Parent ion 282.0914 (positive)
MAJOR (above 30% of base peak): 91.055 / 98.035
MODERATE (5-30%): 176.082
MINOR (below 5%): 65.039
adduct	[M+H]+
neutral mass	281.0834
candidate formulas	C12H12F5NO (+0.8 ppm), C10H9F2N7O (+1.6 ppm), C12H15N3O3S (+2.5 ppm), C9H13F6NO2 (-3.3 ppm), C12H18ClF2NS (+8.8 ppm); 32 CHNOPSFCl formulas within 10 ppm
formula	C12H15N3O3S
fragments	98.035 C3H4N3O+; 91.055 C7H7+
smiles	CCCn1c(O)nnc1S(=O)(=O)Cc1ccccc1
instrument	Bruker timsTOF Pro 2
collision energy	40 eV
ccs	156.9
